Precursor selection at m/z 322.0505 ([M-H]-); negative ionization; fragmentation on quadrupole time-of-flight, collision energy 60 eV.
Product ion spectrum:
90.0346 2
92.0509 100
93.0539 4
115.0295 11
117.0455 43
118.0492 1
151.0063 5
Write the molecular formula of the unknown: C16H10ClN5O
Enter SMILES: N#Cc1ccc(NC(=O)c2cnn(-c3ccccc3)n2)cc1Cl
Identify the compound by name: N-(3-chloro-4-cyanophenyl)-2-phenyl-2H-1,2,3-triazole-4-carboxamide
